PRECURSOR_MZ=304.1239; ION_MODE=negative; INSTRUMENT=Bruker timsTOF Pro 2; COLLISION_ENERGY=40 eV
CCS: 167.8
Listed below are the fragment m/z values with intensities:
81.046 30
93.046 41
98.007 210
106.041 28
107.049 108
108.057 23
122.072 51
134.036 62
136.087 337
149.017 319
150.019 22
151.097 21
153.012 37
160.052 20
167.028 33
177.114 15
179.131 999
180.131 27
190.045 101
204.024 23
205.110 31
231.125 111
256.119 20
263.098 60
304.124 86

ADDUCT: [M-H]-
FORMULA: C14H19N5OS
SMILES: C1CN(C(=O)c2csnc2C)CC(c2ncc[nH]2)N1CC
